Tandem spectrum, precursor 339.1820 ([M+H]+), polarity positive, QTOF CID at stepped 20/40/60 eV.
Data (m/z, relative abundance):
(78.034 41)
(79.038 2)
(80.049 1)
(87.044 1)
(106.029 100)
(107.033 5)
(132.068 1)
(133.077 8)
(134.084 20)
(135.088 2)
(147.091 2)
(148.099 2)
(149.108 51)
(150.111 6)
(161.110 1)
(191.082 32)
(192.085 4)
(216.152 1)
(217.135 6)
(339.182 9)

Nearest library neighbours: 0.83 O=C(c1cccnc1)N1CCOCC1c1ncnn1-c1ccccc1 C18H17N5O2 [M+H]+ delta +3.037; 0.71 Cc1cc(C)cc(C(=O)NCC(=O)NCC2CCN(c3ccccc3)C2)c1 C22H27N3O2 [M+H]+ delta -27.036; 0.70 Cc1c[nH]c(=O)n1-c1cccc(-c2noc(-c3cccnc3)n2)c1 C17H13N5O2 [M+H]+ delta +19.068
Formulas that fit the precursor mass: C19H22N4O2 (+1.3 ppm), C11H23F5N4O2 (+1.8 ppm), C14H28FN2O4P (-6.9 ppm), C16H32ClO3P (-9.0 ppm); 39 CHNOPSFCl formulas within 10 ppm
Formula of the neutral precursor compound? C19H22N4O2
Proposed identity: N-[4-(4-methyl-1,2,3,4-tetrahydroquinoxalin-1-yl)-4-oxobutyl]pyridine-3-carboxamide
What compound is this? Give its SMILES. CN1CCN(C(=O)CCCNC(=O)c2cccnc2)c2ccccc21
